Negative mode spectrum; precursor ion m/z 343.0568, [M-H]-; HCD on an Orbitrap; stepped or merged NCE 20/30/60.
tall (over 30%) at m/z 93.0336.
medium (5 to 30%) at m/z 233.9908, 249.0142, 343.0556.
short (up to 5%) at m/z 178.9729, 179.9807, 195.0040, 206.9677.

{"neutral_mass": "344.0653", "precursor_ion": "C17H15N2O2S2-", "fragments": "195.0040 C8H7N2S2-; 179.9807 C7H4N2S2-; 178.9729 C7H3N2S2-; 93.0336 C6H5O-", "formula": "C17H16N2O2S2", "rdbe": "11", "groups": "amide; thioether; benzene ring; thiazole", "smiles": "CSc1ccc2nc(NC(=O)CCOc3ccccc3)sc2c1"}
